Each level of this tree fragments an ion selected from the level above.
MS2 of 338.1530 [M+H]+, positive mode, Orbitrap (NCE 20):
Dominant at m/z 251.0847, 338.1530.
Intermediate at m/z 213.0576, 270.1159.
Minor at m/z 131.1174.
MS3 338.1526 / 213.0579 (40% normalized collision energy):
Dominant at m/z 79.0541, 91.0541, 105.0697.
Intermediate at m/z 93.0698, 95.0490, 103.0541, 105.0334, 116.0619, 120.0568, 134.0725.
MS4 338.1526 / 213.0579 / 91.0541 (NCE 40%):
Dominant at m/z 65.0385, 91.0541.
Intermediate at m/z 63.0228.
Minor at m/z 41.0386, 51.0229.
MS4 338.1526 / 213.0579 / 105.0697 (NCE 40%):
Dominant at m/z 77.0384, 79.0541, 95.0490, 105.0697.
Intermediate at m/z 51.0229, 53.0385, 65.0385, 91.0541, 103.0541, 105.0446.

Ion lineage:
C16H24N3O3S+, minus C6H11N3 gives C10H13O3S+, minus C3H6O3S gives C7H7+
C16H24N3O3S+, minus C6H11N3 gives C10H13O3S+, minus C2H4O3S gives C8H9+
formula	C16H23N3O3S
smiles	CCOc1ccc(S(=O)(=O)NCCCn2ccnc2)c(C)c1C
name	4-ethoxy-N-[3-(1H-imidazol-1-yl)propyl]-2,3-dimethylbenzene-1-sulfonamide
